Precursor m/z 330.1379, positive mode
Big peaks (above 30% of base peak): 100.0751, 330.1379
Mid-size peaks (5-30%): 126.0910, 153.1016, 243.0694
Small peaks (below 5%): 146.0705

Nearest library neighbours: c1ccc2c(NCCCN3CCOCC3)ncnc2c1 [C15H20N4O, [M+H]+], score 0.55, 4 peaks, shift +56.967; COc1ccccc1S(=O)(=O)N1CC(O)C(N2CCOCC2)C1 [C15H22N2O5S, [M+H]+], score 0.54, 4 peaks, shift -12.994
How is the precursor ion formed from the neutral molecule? [M+H]+
State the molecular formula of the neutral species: C16H19N5OS
Main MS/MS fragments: 243.0694 C12H11N4S+; 126.0910 C7H12NO+; 100.0751 C5H10NO+
Anything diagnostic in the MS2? 100.0751 = methylene-morpholinium
Notes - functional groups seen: tertiary amine, benzene ring, morpholine
SMILES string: c1ccc(-c2nnc3sc(CCCN4CCOCC4)nn23)cc1
Which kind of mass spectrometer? Orbitrap ID-X
Which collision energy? NCE 20%
